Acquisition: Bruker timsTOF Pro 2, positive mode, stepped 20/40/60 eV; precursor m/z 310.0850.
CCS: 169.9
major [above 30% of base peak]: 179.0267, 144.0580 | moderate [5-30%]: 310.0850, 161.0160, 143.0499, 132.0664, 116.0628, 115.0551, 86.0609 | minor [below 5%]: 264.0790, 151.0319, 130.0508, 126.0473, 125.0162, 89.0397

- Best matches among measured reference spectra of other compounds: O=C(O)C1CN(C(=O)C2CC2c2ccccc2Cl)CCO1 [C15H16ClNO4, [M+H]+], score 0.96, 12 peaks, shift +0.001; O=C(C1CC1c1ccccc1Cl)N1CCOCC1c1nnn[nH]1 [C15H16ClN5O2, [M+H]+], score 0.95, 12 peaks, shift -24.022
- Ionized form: [M+H]+
- Mass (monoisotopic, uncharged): 309.0768
- Chemical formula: C15H16ClNO4
- Elemental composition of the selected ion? C15H17ClNO4+
- Candidate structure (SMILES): O=C(O)C1CN(C(=O)C2CC2c2cccc(Cl)c2)CCO1
